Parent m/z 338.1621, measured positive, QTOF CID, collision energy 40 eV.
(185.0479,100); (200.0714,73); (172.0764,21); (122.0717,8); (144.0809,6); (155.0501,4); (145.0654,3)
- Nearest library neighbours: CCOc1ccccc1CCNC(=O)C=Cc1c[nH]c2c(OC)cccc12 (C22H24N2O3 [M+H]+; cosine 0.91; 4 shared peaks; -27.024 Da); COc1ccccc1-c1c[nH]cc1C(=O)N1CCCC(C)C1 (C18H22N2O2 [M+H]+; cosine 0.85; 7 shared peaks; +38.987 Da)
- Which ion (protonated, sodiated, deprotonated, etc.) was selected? [M+H]+
- Monoisotopic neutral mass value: 337.1539
- Deduce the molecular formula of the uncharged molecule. C18H19N5O2
- Assigned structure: COc1ccccc1-c1c[nH]cc1C(=O)NCCNc1ncccn1
